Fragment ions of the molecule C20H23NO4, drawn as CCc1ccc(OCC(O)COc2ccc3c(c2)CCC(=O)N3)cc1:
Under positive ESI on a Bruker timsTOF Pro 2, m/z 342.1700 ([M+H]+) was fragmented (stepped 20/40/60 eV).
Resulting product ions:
342.171;100 C20H24NO4+|204.103;10 C12H14NO2+|202.087;25 C12H12NO2+|190.087;5 C11H12NO2+|176.071;25 C10H10NO2+|174.092;31 C11H12NO+|164.071;18 C9H10NO2+|163.063;18 C9H9NO2+|162.056;10 C9H8NO2+|161.097;17 C11H13O+|148.076;9 C9H10NO+|147.068;7 C9H9NO+|146.061;8 C9H8NO+|134.061;10 C8H8NO+|122.061;11 C7H8NO+
Collision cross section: 187.9
